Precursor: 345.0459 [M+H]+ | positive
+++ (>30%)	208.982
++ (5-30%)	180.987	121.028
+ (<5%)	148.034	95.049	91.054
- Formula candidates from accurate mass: C17H13ClN2O2S (0.0 ppm), C15H9FN4O3S (+2.0 ppm), C11H17FO7S2 (-3.9 ppm); 68 CHNOPSFCl formulas within 5 ppm
- What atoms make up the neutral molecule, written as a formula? C17H13ClN2O2S
- Fragment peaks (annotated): 208.982 C10H6ClOS+; 180.987 C9H6ClS+
- Predicted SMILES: Cc1ccc2c(Cl)c(C(=O)Nc3ccc(C(N)=O)cc3)sc2c1
- Which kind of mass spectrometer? Orbitrap ID-X
- Collision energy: NCE 60%
